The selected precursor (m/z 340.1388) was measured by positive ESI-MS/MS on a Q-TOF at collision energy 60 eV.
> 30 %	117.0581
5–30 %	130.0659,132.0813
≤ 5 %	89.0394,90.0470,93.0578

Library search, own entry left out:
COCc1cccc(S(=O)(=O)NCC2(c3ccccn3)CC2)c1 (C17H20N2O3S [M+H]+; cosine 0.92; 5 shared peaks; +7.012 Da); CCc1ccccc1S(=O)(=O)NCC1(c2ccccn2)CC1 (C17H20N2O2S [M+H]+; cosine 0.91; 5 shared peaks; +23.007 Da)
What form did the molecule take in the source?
[M+H]+
Composition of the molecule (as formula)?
C15H16F3N5O
What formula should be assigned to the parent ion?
C15H17F3N5O+
Annotate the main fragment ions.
132.0813 C9H10N+
SMILES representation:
Cn1cc(NC(=O)NC(c2ccccn2)C2CC2)c(C(F)(F)F)n1
